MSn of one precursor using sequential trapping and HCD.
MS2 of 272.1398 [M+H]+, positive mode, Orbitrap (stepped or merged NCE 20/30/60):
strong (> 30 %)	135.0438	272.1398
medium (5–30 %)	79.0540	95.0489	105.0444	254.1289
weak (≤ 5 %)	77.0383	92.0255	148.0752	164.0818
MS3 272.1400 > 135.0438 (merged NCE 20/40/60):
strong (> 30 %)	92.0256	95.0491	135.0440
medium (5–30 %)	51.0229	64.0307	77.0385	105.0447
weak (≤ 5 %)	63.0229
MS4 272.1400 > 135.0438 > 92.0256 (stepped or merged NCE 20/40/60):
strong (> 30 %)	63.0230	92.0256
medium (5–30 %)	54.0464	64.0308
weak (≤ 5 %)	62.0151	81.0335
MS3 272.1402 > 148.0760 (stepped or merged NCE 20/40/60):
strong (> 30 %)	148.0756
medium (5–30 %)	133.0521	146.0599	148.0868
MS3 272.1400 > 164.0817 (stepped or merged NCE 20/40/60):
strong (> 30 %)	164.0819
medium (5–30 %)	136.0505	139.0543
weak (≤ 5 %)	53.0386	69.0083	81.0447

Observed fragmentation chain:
C15H18N3O2+ -(C7H11N3)-> C8H7O2+ -(C2H3O)-> C6H4O+
C15H18N3O2+ -(C7H8O)-> C8H10N3O+
{"formula": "C15H17N3O2", "smiles": "COc1ccccc1C(=O)Nc1n[nH]c(C2CC2)c1C"}
